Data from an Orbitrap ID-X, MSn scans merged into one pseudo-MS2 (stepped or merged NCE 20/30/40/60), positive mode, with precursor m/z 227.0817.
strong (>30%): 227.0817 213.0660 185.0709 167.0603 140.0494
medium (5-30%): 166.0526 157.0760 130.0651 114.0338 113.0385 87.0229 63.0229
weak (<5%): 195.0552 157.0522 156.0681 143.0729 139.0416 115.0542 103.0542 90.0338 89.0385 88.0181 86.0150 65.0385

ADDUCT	[M+H]+
FORMULA	C13H10N2O2
CLASS	Alkaloids and derivatives / Harmala alkaloids
SMILES	COC(=O)c1nccc2c1[nH]c1ccccc12
NAME	Methyl 9H-pyrido(3,4-b)indole-1-carboxylate
REPORTED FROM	Picrasma quassioides, Eurycoma longifolia, Ailanthus altissima, Picrasma crenata and others
